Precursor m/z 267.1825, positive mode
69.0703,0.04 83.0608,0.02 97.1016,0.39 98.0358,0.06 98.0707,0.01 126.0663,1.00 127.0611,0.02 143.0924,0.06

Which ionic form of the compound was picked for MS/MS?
[M+H]+
Elemental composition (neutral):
C13H22N4O2
MS2 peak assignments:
143.0924 C5H11N4O+, 126.0663 C5H8N3O+, 98.0358 C3H4N3O+, 97.1016 C7H13+, 69.0703 C5H9+
What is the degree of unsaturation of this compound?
5
SMILES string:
O=C(NCCCc1nc(=O)[nH][nH]1)C1CCCCCC1
MS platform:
Bruker timsTOF Pro 2
CE:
40 eV
CCS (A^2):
170.4
